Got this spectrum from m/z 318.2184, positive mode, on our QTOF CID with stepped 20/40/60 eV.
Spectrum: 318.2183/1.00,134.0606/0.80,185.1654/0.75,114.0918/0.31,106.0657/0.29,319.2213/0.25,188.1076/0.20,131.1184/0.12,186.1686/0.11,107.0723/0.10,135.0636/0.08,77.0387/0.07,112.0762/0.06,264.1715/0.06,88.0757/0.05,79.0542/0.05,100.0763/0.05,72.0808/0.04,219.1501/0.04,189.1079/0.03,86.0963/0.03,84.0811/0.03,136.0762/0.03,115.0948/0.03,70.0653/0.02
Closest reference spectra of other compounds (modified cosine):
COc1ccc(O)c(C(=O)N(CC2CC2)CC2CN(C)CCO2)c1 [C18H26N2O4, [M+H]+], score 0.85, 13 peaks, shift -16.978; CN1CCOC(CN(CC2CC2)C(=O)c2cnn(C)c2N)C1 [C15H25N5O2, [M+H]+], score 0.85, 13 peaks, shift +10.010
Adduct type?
[M+H]+
What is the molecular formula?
C18H27N3O2
What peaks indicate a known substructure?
100.0763 = methylene-morpholinium
Hydrogen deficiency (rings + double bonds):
7
Deduced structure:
C1COC(CN(CC2CC2)C(=O)Cc2ccc(C)nc2)CN1C
